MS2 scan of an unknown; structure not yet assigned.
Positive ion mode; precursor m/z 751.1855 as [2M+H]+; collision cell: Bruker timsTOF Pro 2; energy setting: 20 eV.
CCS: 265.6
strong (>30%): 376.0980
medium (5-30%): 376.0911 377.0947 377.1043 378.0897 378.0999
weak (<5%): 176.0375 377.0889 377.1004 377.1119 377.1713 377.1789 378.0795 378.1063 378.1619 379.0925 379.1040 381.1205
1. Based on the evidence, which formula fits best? C17H17N3O5S
2. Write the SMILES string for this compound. c1c(NC(=O)c2ccc3c(c2)OCC(=O)N3)cccc1S(=O)(=O)N(C)C
